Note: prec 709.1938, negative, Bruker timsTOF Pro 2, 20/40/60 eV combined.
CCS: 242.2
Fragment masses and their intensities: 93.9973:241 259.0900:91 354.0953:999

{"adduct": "[2M-H]-", "formula": "C15H18FN3O4S", "precursor_ion": "C30H35F2N6O8S2-", "fragments": "93.9973 CH4NO2S-", "smiles": "CNS(=O)(=O)C1CCN(C(=O)c2cc3c(cc2F)NC(=O)CC3)C1"}
